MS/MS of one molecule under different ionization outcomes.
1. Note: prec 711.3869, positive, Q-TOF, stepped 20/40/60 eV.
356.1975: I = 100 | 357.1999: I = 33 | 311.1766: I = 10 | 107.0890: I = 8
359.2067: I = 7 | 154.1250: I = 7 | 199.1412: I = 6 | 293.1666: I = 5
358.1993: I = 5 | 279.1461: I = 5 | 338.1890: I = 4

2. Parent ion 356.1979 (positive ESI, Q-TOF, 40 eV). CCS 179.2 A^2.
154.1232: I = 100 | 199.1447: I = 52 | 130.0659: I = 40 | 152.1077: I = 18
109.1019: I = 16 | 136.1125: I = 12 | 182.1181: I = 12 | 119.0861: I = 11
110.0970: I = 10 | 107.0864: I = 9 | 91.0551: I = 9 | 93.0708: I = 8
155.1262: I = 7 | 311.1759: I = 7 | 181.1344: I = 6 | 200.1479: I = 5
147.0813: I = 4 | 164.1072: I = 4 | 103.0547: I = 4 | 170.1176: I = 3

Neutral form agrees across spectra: 355.1898 from 711.3869 as [2M+H]+, 355.1906 from 356.1979 as [M+H]+.
formula	C20H25N3O3
fragments	from the [2M+H]+ precursor, 356.1975 C20H26N3O3+; 311.1766 C19H23N2O2+; 293.1666 C19H21N2O+
smiles	N#Cc1ccc(CCC(=O)N2CCC(C3CCC(C(N)=O)O3)CC2)cc1
